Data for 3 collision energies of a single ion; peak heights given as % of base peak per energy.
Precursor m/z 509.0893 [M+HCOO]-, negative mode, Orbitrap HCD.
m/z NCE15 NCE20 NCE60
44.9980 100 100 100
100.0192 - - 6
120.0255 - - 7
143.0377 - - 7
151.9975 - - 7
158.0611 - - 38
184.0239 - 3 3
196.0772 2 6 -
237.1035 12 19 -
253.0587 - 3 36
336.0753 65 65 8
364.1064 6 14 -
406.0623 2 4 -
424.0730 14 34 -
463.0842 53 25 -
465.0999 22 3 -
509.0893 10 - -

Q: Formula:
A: C21H16F4N4O2S
Q: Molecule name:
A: Enzalutamide
Q: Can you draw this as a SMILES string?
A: CNC(=O)c1ccc(N2C(=S)N(c3ccc(C#N)c(C(F)(F)F)c3)C(=O)C2(C)C)cc1F
